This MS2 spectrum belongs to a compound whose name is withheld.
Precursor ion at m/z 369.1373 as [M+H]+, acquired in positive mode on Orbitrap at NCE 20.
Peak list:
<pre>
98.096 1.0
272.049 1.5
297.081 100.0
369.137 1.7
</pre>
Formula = C19H20N4O2S
Smiles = CC1(C)COCCN1C(=O)c1csc(-c2cnn(-c3ccccc3)c2)n1
